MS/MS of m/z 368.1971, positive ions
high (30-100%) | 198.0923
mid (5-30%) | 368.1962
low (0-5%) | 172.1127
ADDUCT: [M+H]+
FORMULA: C21H25N3O3
FRAGMENTS: 198.0923 C13H12NO+
NAME: 1-methyl-5-(3-methylphenyl)-N-{3-oxo-8-oxa-2-azaspiro[4.5]decan-4-yl}-1H-pyrrole-2-carboxamide
SMILES: Cc1cccc(-c2ccc(C(=O)NC3C(=O)NCC34CCOCC4)n2C)c1
INSTRUMENT: Bruker timsTOF Pro 2
COLLISION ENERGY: 20 eV
CCS: 193.8
